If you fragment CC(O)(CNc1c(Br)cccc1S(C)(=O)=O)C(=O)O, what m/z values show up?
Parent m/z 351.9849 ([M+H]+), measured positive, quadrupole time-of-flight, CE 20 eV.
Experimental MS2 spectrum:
183.975|11 C7H7BrN+ / 184.044|4 C8H10NO2S+ / 226.995|45 / 236.979|15 / 237.045|8 C11H11NO3S+ /
249.954|6 C7H9BrNO2S+ / 261.955|22 C8H9BrNO2S+ / 305.980|100 C10H13BrNO3S+ / 315.967|2 C11H11BrNO3S+ / 351.986|40 C11H15BrNO5S+
CCS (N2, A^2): 161.3
